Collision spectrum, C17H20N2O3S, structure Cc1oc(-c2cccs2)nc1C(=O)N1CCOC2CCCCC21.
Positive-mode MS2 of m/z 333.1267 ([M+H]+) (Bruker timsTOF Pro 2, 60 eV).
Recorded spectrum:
68.979: 3,
94.995: 19,
110.007: 2,
110.990: 3,
122.006: 100,
124.002: 5,
149.018: 5,
150.002: 21,
163.033: 3,
164.017: 6,
191.028: 8,
192.012: 5
